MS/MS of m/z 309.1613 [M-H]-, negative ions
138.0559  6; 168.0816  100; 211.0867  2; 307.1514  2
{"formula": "C19H22N2O2", "fragments": "168.0816 C12H10N-", "smiles": "Cc1cccc(-c2cncc(C(=O)NC3CCCCC3O)c2)c1", "instrument": "Bruker timsTOF Pro 2", "collision_energy": "40 eV", "ccs": "186.1"}
